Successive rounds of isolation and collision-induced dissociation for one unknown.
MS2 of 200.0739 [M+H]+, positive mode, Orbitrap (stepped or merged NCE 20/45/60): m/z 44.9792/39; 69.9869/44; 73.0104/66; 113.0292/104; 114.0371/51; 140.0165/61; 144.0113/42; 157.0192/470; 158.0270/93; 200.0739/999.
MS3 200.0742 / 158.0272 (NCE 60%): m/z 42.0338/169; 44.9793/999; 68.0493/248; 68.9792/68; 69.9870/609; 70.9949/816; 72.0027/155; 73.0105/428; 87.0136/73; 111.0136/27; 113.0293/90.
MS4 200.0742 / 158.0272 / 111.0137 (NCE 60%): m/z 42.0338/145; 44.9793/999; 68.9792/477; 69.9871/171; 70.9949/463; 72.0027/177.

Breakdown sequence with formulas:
C9H14NO2S+, minus C3H6 gives C6H8NO2S+, minus CH3O2 gives C5H5NS+
{"formula": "C9H13NO2S", "smiles": "n1c(CC(C)C)sc(C(=O)O)c1C"}
